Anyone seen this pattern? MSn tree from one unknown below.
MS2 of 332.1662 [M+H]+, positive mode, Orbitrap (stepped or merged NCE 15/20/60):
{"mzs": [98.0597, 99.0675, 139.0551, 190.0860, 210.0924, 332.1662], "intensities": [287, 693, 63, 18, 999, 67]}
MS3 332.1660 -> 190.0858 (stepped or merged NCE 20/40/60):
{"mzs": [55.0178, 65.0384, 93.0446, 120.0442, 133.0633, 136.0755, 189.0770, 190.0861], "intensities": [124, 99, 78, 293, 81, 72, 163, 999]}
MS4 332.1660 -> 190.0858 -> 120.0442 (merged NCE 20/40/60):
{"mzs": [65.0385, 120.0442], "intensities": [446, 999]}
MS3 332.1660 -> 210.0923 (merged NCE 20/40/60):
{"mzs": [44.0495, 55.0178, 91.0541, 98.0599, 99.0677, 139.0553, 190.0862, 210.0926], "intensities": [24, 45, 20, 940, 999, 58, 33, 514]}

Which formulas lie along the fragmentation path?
C19H23FNO3+ -(C8H11FO)-> C11H12NO2+
C19H23FNO3+ -(C8H10O)-> C11H13FNO2+
FORMULA: C19H22FNO3
SMILES: Cc1cc(C)cc(OCCNC(=O)C(C)Oc2ccccc2F)c1
